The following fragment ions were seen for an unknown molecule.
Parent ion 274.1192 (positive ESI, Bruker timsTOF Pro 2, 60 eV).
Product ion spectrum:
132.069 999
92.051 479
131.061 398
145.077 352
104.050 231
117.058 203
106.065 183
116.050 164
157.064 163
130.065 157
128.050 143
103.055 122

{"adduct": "[M+H]+", "formula": "C14H15N3O3", "groups": "carboxylic acid; amide; benzene ring; pyrazole", "smiles": "CCC(=O)Nc1cccc(-n2ncc(C(=O)O)c2C)c1", "name": "5-methyl-1-(3-propanamidophenyl)-1H-pyrazole-4-carboxylic acid"}
